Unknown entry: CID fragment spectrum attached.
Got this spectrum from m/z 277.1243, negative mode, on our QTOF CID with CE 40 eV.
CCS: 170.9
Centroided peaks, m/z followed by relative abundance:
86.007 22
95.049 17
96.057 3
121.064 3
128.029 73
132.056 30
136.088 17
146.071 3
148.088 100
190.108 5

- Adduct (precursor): [M-H]-
- State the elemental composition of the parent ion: C12H17N6S-
- Annotate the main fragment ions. 148.088 C8H10N3-; 136.088 C7H10N3-; 132.056 C7H6N3-; 128.029 C4H6N3S-; 96.057 C4H6N3-; 95.049 C4H5N3-
- What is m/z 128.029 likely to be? C4H6N3S-
- Neutral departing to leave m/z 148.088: C4H7N3S
- Which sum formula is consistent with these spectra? C12H18N6S
- Groups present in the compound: aniline nitrogen; piperidine
- What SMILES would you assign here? C1CCCC(c2n[nH]c(C)n2)N1c1nc(CC)ns1
